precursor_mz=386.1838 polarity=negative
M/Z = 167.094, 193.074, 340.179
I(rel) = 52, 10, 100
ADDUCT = [M+HCOO]-
NEUTRAL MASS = 341.1852
FORMULA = C18H23N5O2
SMILES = C1Cc2ccccc2C(NC(=O)Nc2cc(C)n(CC(=O)NC)n2)C1
INSTRUMENT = Bruker timsTOF Pro 2
COLLISION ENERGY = 20 eV
CCS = 269.3
